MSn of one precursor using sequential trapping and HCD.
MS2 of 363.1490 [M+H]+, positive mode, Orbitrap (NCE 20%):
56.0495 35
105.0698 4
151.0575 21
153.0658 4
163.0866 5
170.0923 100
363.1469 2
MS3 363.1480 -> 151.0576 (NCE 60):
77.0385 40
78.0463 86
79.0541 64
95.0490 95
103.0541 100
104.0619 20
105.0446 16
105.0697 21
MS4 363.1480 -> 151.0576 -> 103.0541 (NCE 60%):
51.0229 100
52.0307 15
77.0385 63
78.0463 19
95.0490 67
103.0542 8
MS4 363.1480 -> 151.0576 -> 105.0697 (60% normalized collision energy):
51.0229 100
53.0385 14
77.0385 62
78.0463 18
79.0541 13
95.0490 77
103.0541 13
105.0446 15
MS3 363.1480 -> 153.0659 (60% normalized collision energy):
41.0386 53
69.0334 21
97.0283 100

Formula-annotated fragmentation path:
C17H23N4O3S+ -(C8H12N4O3)-> C9H11S+ -(CH4S)-> C8H7+
C17H23N4O3S+ -(C8H12N4O3)-> C9H11S+ -(CH2S)-> C8H9+
C17H23N4O3S+ -(C10H14N2OS)-> C7H9N2O2+
Provide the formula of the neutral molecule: C17H22N4O3S. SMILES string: CSCc1cccc(CNC(=O)NC2CCOC2c2nc(C)no2)c1.
